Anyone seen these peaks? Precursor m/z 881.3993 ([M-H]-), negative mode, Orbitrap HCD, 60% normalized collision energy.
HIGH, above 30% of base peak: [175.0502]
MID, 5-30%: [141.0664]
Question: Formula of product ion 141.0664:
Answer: C6H9N2O2-
Question: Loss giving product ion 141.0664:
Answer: C43H44N6O6
Question: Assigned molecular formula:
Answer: C49H54N8O8
Question: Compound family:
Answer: Naphthopyrans
Question: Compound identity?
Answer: Velpatasvir
Question: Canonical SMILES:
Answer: COCC1CC(c2ncc(-c3ccc4c(c3)COc3cc5c(ccc6[nH]c(C7CCC(C)N7C(=O)C(NC(=O)OC)C(C)C)nc65)cc3-4)[nH]2)N(C(=O)C(NC(=O)OC)c2ccccc2)C1
